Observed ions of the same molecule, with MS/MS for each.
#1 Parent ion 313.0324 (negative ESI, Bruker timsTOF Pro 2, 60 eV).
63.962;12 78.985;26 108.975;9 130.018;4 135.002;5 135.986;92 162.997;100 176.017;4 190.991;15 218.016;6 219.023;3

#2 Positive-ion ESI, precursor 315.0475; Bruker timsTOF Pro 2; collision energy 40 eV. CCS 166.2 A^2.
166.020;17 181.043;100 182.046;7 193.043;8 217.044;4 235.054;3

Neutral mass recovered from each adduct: 314.0397 from 313.0324 as [M-H]-, 314.0402 from 315.0475 as [M+H]+.
FORMULA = C12H14N2O4S2
FRAGMENTS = from the [M-H]- precursor, 218.016 C10H6N2O2S-; 190.991 C8H3N2O2S-; 162.997 C7H3N2OS-; 78.985 CH3O2S-; 63.962 O2S-
SMILES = COc1ccc2nc(NC(=O)CCS(C)(=O)=O)sc2c1
